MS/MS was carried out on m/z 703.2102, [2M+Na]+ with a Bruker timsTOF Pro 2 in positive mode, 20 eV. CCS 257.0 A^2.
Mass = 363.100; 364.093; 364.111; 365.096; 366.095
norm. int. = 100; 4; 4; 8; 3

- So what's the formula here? C15H20N2O5S
